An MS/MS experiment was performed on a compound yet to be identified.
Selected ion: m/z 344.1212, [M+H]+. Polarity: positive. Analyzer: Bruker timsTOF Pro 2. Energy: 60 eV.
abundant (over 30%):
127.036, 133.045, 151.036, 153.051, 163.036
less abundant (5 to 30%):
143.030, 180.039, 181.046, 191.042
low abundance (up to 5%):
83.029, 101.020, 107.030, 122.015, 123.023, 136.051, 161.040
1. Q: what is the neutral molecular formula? C18H15F2N3O2
2. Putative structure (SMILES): C1C(c2nc(-c3coc(C4CCC4)n3)no2)C1c1ccc(F)cc1F
